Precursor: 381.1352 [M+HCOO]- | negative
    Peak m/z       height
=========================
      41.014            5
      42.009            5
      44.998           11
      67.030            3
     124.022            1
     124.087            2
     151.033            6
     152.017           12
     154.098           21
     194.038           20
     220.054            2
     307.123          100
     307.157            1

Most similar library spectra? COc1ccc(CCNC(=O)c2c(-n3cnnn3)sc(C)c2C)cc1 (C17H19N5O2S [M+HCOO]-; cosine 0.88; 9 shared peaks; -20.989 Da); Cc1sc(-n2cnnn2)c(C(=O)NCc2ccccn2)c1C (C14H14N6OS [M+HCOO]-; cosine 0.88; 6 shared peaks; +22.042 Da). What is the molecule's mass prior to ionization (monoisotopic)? 336.1368. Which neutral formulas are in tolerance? C14H20N6O2S (+0.5 ppm), C19H22F2OS (+3.1 ppm), C8H23Cl2FN8O (+4.2 ppm); 32 CHNOPSFCl formulas within 5 ppm. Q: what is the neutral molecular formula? C14H20N6O2S. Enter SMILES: Cc1sc(-n2cnnn2)c(C(=O)NCCN2CCOCC2)c1C. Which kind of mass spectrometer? Orbitrap ID-X. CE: stepped or merged NCE 15/20/60.
